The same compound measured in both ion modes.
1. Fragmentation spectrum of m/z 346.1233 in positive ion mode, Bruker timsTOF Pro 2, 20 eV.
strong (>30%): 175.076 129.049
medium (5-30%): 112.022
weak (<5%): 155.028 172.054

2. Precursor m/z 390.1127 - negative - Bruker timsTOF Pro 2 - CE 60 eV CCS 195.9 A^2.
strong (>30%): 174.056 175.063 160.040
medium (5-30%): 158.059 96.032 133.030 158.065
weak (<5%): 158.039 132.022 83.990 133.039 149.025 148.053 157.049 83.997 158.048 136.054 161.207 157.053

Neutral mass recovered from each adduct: 345.1160 from 346.1233 as [M+H]+; 345.1145 from 390.1127 as [M+HCOO]-.
Question: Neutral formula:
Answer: C17H19N3O3S
Question: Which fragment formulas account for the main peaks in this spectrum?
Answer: from the [M+H]+ precursor, 175.076 C11H11O2+, 129.049 C5H9N2S+, 112.022 C5H6NS+
Question: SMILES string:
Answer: c1(C(C)NC(=O)NC(C)c2cc3cccc(OC)c3o2)nccs1
Question: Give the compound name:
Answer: 3-[1-(7-methoxy-1-benzofuran-2-yl)ethyl]-1-[1-(1,3-thiazol-2-yl)ethyl]urea
